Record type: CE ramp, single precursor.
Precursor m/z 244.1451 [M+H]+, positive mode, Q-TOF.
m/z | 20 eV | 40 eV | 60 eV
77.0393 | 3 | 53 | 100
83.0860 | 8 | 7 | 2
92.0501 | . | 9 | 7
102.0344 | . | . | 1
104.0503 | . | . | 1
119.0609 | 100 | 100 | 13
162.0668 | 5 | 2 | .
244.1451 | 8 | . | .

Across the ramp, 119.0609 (C7H7N2+) is the base peak at the low end and 77.0393 (C6H5+) at the high end.
FRAGMENTS	119.0609 C7H7N2+; 77.0393 C6H5+
FORMULA	C14H17N3O
SMILES	c1ccc(-c2noc(NC3CCCCC3)n2)cc1
